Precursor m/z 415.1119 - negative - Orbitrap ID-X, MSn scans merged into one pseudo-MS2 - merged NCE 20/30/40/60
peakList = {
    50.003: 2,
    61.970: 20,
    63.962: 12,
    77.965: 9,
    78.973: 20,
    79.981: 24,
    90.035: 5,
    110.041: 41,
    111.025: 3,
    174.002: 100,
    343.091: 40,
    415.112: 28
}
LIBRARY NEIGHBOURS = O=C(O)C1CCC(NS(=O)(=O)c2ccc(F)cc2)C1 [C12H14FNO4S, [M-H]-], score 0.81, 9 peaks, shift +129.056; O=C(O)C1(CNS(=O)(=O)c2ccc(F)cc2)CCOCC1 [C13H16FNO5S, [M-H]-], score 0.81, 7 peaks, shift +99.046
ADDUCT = [M-H]-
CANDIDATE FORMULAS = C10H23F3N4O8S (+0.7 ppm), C32H16O (-2.3 ppm), C14H26FN2O7PS (+2.3 ppm), C21H21FN2O4S (-3.4 ppm), C24H23ClF2S (+3.5 ppm); 107 CHNOPSFCl formulas within 5 ppm
FORMULA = C21H21FN2O4S
PRECURSOR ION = C21H20FN2O4S-
CLASS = Indoles and derivatives / Carbazoles
SMILES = O=C(O)CCn1c2c(c3ccccc31)CC(NS(=O)(=O)c1ccc(F)cc1)CC2
NAME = Ramatroban
